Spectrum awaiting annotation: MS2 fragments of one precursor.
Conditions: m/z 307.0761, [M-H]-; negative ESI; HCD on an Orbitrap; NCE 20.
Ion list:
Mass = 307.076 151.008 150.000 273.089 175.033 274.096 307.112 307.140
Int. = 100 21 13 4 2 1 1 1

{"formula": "C15H12N6S", "smiles": "C(Sc1ncnc2nc[nH]c12)c1nc2ccccc2nc1C"}
